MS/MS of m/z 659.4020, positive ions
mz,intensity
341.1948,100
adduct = [2M+Na]+
formula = C17H26N4O2
precursor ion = C34H52N8NaO4+
fragments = 341.1948 C17H26N4NaO2+
instrument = Bruker timsTOF Pro 2
collision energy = 20 eV
ccs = 246.6
